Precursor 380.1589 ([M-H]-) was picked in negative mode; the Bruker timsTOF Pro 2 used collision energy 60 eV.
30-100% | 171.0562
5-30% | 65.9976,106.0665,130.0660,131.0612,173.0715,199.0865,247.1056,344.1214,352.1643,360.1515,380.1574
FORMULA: C19H22F3N3O2
SMILES: Cc1ccc(-n2[nH]c(C(=O)N3CCC(C(F)(F)F)C(C)(C)C3)cc2=O)cc1
